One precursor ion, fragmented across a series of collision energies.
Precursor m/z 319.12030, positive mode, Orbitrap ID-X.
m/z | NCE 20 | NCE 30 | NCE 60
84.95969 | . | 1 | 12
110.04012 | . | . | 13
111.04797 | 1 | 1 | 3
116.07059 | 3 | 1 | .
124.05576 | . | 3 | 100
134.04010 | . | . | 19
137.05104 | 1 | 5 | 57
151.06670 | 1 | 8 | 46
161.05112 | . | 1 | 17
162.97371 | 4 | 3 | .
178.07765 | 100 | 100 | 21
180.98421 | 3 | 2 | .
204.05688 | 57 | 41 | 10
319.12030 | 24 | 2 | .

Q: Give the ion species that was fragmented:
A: [M+H]+
Q: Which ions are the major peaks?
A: 204.05688 C10H7FN3O+; 178.07765 C9H9FN3+; 161.05112 C9H6FN2+
Q: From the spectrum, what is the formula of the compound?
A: C15H15FN4O3
Q: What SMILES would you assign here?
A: C(=O)(Nc1ccnn1-c1ccc(F)cc1)NC1CC(C(=O)O)C1
